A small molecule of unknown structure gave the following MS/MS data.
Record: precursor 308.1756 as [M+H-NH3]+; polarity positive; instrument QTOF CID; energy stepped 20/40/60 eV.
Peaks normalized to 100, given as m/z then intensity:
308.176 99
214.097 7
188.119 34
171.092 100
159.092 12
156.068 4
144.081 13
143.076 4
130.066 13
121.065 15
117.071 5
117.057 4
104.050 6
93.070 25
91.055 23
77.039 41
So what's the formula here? C19H24N4O
What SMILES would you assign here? NC1CC2CC(C(=O)NCCc3ccnn3-c3ccccc3)CC12
